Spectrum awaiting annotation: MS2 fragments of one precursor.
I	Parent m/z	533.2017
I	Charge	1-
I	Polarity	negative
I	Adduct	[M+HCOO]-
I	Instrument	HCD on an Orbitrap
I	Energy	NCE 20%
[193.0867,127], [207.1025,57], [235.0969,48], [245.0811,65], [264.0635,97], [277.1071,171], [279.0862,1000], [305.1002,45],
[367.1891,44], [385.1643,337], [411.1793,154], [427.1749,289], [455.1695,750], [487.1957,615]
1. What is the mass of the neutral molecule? 488.2046
2. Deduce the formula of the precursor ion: C27H33O11-
3. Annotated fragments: 487.1957 C26H31O9-; 455.1695 C25H27O8-; 427.1749 C24H27O7-; 411.1793 C24H27O6-; 385.1643 C22H25O6-; 279.0862 C14H15O6-; 277.1071 C15H17O5-; 193.0867 C11H13O3-
4. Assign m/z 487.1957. C26H31O9-
5. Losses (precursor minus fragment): CH2O2 (formic acid from the adduct) to 487.1957
6. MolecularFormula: C26H32O9
7. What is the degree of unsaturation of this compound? 11
8. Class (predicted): Steroids and steroid derivatives / Steroid lactones
9. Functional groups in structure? ester; lactone; ketone; alcohol; methoxy
10. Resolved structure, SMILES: C=C1CC2(O)C3(C)CCC(=O)C(C)(C)C3=C(O)C(=O)C2(C)C2C(=O)OC(C)(C(=O)OC)C(=O)C12C
11. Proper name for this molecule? Terretonin
